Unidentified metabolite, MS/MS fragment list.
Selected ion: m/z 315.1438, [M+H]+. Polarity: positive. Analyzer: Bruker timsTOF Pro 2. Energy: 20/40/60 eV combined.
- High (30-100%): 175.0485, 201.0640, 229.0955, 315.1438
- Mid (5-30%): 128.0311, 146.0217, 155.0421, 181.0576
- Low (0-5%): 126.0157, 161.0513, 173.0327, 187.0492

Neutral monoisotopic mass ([M+H]+): 315.1438 - 1.0073 = 314.1365 Da
With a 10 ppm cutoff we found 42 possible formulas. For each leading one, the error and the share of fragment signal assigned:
C9H23N4O6P +3.2 ppm, 93%
C14H17F3N4O +3.4 ppm, 98%
C11H18N6O5 +8.5 ppm, 93%
The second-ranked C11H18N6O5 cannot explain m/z 161.0513, whereas C14H17F3N4O assigns it as C9H6FN2+.
Note: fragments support C14H17F3N4O best. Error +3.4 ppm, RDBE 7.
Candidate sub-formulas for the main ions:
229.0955 C11H12F3N2+, loss of C3H6N2O
201.0640 C9H8F3N2+, loss of C5H10N2O
181.0576 C9H7F2N2+, loss of C5H11FN2O
175.0485 C7H6F3N2+, loss of C7H12N2O
155.0421 C7H5F2N2+, loss of C7H13FN2O
146.0217 C6H3F3N+, loss of C8H15N3O
128.0311 C6H4F2N+, loss of C8H14FN3O
Q: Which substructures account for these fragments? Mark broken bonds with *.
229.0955 *C1CCCN(c2cccc(C(F)(F)F)n2)C1
146.0217 *c1cccc(C(F)(F)F)n1
Taken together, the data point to c1cc(N2CCCC(N3CCNC3=O)C2)nc(C(F)(F)F)c1 (C14H17F3N4O).
